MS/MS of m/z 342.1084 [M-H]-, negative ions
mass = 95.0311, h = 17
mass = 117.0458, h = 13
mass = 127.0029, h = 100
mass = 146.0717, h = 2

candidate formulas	C18H18FN3OS (+0.6 ppm), C10H22FN5O3S2 (+2.5 ppm), C21H17N3S (+4.0 ppm), C11H23FN3O4PS (+7.5 ppm), C10H19F2N5O4S (+9.0 ppm); 70 CHNOPSFCl formulas within 10 ppm
formula	C18H18FN3OS
smiles	c1cc(F)ccc1SCC(=O)NCc1nc2ccccc2n1CC
name	N-[(1-ethyl-1H-1,3-benzodiazol-2-yl)methyl]-2-[(4-fluorophenyl)sulfanyl]acetamide
instrument	Bruker timsTOF Pro 2
collision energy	60 eV
ccs	181.0
